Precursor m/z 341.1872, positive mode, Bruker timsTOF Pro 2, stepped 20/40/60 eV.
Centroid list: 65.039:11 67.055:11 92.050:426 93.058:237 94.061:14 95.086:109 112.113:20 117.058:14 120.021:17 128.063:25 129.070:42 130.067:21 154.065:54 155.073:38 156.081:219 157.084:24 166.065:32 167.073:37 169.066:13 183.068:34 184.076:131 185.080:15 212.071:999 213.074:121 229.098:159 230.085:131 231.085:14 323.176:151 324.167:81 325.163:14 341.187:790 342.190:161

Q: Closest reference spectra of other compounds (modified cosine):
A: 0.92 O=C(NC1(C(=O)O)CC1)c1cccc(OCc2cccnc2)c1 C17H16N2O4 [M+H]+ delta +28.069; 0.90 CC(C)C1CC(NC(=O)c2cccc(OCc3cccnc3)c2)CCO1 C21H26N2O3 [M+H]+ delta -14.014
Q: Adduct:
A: [M+H]+
Q: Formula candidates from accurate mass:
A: C17H31ClF2S (-1.1 ppm), C20H24N2O3 (+3.6 ppm), C15H24F4N2O2 (+7.4 ppm), C25H24O (-8.2 ppm); 40 CHNOPSFCl formulas within 10 ppm
Q: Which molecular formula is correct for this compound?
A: C20H24N2O3
Q: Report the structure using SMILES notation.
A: O=C(NC1CCCCC1CO)c1cccc(OCc2cccnc2)c1
